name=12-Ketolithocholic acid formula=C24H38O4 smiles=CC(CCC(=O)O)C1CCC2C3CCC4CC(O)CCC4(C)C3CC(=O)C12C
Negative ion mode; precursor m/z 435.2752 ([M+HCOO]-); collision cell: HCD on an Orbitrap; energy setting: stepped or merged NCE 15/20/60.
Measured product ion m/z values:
44.9977 (19, CHO2-), 389.2681 (100, C24H37O4-), 435.2735 (3)
